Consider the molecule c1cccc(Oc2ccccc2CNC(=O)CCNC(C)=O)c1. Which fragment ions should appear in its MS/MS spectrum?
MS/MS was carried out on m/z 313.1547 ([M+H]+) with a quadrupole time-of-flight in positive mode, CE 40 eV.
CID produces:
[72.044; 7% = C3H6NO+ | 77.039; 8% = C6H5+ | 114.055; 6% = C5H8NO2+ | 115.055; 6% | 127.054; 2% | 129.070; 5% | 141.070; 4% = C11H9+ | 153.071; 18% = C12H9+ | 154.077; 10% = C12H10+ | 155.086; 100% = C12H11+ | 165.071; 46% = C13H9+ | 168.057; 5% = C12H8O+ | 181.066; 8% = C13H9O+ | 182.072; 4% = C13H10O+ | 183.081; 86% = C13H11O+]
CCS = 175.0
